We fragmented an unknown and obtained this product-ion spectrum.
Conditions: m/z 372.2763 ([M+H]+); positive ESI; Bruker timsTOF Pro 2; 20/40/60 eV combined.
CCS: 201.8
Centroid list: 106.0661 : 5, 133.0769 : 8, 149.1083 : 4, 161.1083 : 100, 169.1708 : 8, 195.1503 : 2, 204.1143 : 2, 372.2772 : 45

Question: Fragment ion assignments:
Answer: 169.1708 C10H21N2+, 161.1083 C10H13N2+, 149.1083 C9H13N2+, 133.0769 C8H9N2+, 106.0661 C7H8N+
Question: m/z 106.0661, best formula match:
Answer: C7H8N+
Question: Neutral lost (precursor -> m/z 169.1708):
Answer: C11H13N3O
Question: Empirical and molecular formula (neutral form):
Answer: C21H33N5O
Question: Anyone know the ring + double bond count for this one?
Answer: 8
Question: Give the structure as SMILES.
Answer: O=C(NCc1ccc(N2CCCC2)nc1)NC1CCN(CC2CCCC2)C1
Question: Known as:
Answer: 3-[1-(cyclopentylmethyl)pyrrolidin-3-yl]-1-{[6-(pyrrolidin-1-yl)pyridin-3-yl]methyl}urea
